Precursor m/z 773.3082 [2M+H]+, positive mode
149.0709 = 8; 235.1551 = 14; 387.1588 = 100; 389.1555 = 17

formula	C20H23ClN4O2
fragments	235.1551 C12H19N4O+, 149.0709 C8H9N2O+
groups	amide, benzene ring, piperazine, pyrazole, aryl chloride
smiles	O=C(Cc1ccc(Cl)cc1)N1CCN(C(=O)c2[nH]nc3c2CCCC3)CC1
instrument	Bruker timsTOF Pro 2
collision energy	40 eV
ccs	259.2
